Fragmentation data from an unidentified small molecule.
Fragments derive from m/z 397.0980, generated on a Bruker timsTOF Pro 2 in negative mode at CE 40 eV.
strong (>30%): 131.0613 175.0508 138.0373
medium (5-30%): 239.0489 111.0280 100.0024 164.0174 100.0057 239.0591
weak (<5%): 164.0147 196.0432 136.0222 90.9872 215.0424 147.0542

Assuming [M-H]-, what neutral mass results? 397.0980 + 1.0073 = 398.1053 Da.
Taking C19H18N4O4S from the 195 candidates at 10 ppm (+1.0 ppm error, RDBE 13).
My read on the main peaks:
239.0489 C10H11N2O3S-, loss of C9H6N2O
196.0432 C9H10NO2S-, loss of C10H7N3O2
164.0174 C8H6NOS-, loss of C11H11N3O3
138.0373 C7H8NS-, loss of C12H9N3O4
131.0613 C8H7N2-, loss of C11H10N2O4S
100.0024 C3H2NO3-, loss of C16H15N3OS
Fragment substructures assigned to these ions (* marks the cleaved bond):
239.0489 *OCC(=O)Nc1sc2c(c1C(N)=O)CCC2
196.0432 *OCC(=O)Nc1sc2c(c1*)CCC2
164.0174 *c1sc2c(c1C(N)=O)CCC2
138.0373 *Nc1sc2c(c1*)CCC2
Compound: ({3-carbamoyl-4H,5H,6H-cyclopenta[b]thiophen-2-yl}carbamoyl)methyl 2-(1H-1,3-benzodiazol-1-yl)acetate. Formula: C19H18N4O4S. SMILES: NC(=O)c1c(NC(=O)COC(=O)Cn2cnc3ccccc32)sc2c1CCC2.
